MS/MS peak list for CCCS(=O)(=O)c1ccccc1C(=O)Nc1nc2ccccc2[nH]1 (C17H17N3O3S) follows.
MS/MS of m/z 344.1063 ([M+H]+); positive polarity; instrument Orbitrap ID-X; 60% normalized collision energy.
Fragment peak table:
{"mz_values": [41.0384, 43.0541, 85.0104, 97.0104, 104.0255, 105.0333, 113.0054, 121.0283, 125.0054, 141.0005, 151.9927, 168.9955], "intensity_values": [7, 6, 4, 14, 13, 5, 9, 5, 3, 8, 3, 100], "assignment": ["C3H5+", "C3H7+", "", "C5H5S+", "C7H4O+", "C7H5O+", "C5H5OS+", "", "C6H5OS+", "C6H5O2S+", "C7H4O2S+", "C7H5O3S+"]}
